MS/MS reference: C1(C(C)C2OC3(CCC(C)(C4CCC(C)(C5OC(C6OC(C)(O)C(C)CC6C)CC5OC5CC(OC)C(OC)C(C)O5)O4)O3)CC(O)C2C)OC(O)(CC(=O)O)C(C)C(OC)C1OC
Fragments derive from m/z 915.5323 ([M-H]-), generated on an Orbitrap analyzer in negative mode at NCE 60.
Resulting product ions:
71.0496 4 C4H7O-
84.0210 78 C4H4O2-
85.0288 3 C4H5O2-
97.0653 3 C6H9O-
99.0445 16 C5H7O2-
110.0367 8
111.0810 3 C7H11O-
112.0523 100 C6H8O2-
123.0808 12 C8H11O-
125.0601 12 C7H9O2-
127.0758 4 C7H11O2-
